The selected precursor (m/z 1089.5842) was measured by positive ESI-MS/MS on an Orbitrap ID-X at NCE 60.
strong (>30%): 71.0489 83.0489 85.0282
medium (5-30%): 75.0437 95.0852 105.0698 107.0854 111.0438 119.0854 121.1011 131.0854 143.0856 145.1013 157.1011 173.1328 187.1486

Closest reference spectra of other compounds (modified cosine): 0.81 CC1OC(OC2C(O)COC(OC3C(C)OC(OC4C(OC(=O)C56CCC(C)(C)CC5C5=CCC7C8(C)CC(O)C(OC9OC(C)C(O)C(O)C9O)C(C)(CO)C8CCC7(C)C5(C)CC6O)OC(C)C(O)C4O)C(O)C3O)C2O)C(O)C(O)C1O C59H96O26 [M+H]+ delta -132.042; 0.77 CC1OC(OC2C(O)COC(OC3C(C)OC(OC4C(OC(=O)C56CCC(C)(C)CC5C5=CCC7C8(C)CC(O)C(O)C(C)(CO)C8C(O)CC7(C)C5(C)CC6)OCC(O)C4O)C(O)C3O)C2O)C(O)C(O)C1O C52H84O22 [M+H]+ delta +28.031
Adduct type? [M+H]+
Molecular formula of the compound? C54H88O22
Formula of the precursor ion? C54H89O22+
Fragmentation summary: 187.1486 C14H19+; 173.1328 C13H17+; 111.0438 C6H7O2+; 85.0282 C4H5O2+; 83.0489 C5H7O+; 75.0437 C3H7O2+; 71.0489 C4H7O+
Likely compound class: Lipids and lipid-like molecules > Prenol lipids > Terpene glycosides
Structure, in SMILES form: CC1OC(OC2C(CO)OC(OC3C(O)C(CO)OC(OC4CCC5(C)C(CCC6(C)C5C=CC57OCC8(CCC(C)(C)CC85)C(O)CC67C)C4(C)CO)C3OC3OC(C)C(O)C(O)C3O)C(O)C2O)C(O)C(O)C1O
